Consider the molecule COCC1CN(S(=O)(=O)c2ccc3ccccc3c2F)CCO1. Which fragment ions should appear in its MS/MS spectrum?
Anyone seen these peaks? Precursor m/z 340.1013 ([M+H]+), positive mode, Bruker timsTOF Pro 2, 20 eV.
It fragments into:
strong (>30%): 252.049 [C12H11FNO2S+] 282.060 [C13H13FNO3S+] 340.102 [C16H19FNO4S+] 308.076 [C15H15FNO3S+]
medium (5-30%): 209.008 [C10H6FO2S+] 98.061 [C5H8NO+] 145.046 [C10H6F+]
weak (<5%): 114.056 [C5H8NO2+] 130.087 [C6H12NO2+] 161.041
Collision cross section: 167.9
